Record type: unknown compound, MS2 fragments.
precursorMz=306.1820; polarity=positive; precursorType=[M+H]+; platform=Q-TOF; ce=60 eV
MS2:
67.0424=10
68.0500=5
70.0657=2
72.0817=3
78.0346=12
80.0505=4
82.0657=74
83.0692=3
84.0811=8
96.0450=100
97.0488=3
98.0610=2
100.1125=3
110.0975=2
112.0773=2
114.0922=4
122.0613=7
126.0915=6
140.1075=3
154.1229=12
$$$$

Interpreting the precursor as [M+H]+ gives M = 306.1820 - 1.0073, i.e. 305.1747 Da.
Searched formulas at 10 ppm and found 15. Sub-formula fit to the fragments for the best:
C9H23N9OS +0.3 ppm, 98%
C16H23N3O3 +2.6 ppm, 98%
C10H24N7O2P +5.9 ppm, 98%
C9H20FN9O2 +7.6 ppm, 98%
C11H21F2N7O -9.3 ppm, 98%
Fragment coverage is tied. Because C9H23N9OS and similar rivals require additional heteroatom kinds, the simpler C16H23N3O3 is chosen (+2.6 ppm; RDBE 7).
Reading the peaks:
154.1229 C9H16NO+, loss of C7H8N2O2
96.0450 C5H6NO+, loss of C11H18N2O2
82.0657 C5H8N+, loss of C11H16N2O3
78.0346 C5H4N+, loss of C11H20N2O3
67.0424 C4H5N+, loss of C12H19N2O3
Output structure CC1CN(C(=O)C(C)Oc2cccnc2)CC2(CCNC2)O1, formula C16H23N3O3.
